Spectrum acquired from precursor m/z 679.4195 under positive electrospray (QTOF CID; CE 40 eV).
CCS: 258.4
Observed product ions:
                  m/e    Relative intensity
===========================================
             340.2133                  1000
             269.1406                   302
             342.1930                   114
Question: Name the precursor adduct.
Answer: [2M+H]+
Question: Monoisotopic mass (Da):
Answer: 339.2059
Question: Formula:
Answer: C19H25N5O
Question: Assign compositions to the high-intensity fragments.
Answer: 340.2133 C19H26N5O+; 269.1406 C15H17N4O+
Question: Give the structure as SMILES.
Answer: C(C)(C)n1cc(C(=O)N2CCc3c(CN4CCCC4)cccc32)nn1
